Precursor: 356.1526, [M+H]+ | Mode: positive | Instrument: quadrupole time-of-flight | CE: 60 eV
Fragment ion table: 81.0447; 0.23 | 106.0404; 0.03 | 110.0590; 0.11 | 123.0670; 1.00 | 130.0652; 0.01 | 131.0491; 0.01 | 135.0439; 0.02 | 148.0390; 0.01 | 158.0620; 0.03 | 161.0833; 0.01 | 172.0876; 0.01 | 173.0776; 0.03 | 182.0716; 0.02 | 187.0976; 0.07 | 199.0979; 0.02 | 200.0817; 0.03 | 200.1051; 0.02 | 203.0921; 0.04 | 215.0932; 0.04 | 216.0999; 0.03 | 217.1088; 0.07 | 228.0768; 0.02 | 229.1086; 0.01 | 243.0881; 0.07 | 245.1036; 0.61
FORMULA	C18H18FN5O2
NAME	5-({4-[(2-fluoropyridin-3-yl)methoxy]-3-methoxyphenyl}methyl)pyrimidine-2,4-diamine
SMILES	Nc1nc(N)ncc1Cc1ccc(OCc2cccnc2F)c(OC)c1
